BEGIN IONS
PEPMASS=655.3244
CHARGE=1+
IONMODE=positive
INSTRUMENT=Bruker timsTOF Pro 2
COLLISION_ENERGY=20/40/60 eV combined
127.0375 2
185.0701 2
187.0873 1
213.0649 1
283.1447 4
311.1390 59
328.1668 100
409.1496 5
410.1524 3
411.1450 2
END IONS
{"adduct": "[2M+H]+", "formula": "C18H21N3O3", "fragments": "328.1668 C18H22N3O3+, 311.1390 C18H19N2O3+, 283.1447 C17H19N2O2+", "smiles": "CCC(CC)C(=O)Nc1ccc(Oc2cccc(C(N)=O)c2)nc1"}
